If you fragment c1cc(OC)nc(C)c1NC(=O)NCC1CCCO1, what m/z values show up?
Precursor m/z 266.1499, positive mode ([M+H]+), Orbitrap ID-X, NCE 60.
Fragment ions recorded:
major (>30%):
150.0423 [C7H6N2O2+], 165.0658 [C8H9N2O2+], 151.0501 [C7H7N2O2+]
moderate (5-30%):
122.0474 [C6H6N2O+], 105.0446 [C6H5N2+], 124.0630 [C6H8N2O+]
minor (<5%):
78.0337 [C5H4N+], 133.0395 [C7H5N2O+], 121.0396 [C6H5N2O+], 163.0386, 96.0682 [C5H8N2+], 67.0540 [C5H7+]
